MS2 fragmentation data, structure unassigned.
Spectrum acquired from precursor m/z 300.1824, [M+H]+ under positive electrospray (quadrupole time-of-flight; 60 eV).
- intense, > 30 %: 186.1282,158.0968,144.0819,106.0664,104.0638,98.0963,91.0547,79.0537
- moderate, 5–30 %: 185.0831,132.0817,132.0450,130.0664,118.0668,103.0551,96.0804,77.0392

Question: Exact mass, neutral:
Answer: 299.1746
Question: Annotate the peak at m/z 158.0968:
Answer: C11H12N+
Question: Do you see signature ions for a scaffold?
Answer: 91.0547 = benzyl/tropylium, 77.0392 = phenyl
Question: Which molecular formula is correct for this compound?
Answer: C16H21N5O
Question: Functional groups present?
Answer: amide, primary amine, benzene ring, piperidine
Question: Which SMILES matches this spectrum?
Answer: NC(C(=O)N1CCC(Cn2ccnn2)CC1)c1ccccc1
Question: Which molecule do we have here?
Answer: 2-amino-2-phenyl-1-{4-[(1H-1,2,3-triazol-1-yl)methyl]piperidin-1-yl}ethan-1-one
